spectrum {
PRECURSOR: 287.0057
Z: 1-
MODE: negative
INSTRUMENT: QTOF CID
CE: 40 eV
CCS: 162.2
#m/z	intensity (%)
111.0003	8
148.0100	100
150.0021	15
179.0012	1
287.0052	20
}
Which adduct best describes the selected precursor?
[M-H]-
Composition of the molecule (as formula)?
C14H9ClN2OS
For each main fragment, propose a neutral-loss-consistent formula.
148.0100 C7H4N2S-; 111.0003 C6H4Cl-
Report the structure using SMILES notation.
c1cc(Cl)ccc1C(=O)Nc1nc2ccccc2s1
